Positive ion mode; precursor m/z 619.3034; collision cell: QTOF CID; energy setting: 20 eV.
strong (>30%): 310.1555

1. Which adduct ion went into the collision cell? [2M+H]+
2. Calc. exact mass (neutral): 309.1477
3. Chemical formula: C18H19N3O2
4. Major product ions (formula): 310.1555 C18H20N3O2+
